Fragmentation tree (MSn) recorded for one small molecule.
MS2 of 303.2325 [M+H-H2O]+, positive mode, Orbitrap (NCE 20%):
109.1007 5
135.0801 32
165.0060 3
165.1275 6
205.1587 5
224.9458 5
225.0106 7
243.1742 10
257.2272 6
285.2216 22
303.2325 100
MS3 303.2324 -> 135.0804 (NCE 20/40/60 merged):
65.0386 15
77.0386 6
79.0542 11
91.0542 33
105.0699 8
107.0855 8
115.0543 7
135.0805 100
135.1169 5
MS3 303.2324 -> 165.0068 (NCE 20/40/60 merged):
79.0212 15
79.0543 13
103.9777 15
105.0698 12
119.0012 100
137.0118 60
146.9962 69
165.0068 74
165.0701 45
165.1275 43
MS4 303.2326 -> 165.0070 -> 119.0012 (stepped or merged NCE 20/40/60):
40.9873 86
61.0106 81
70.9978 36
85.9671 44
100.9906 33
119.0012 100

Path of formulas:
C20H31O2+ -(C11H20O)-> C9H11O+
Question: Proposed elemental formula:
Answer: C20H32O3
Question: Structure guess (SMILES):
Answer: C(C(=O)O)C(C)CCC1(C)C(C)CCC2(C)C(C)=CC(=O)CC21
Question: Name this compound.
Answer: DITERPENE DERIV 329
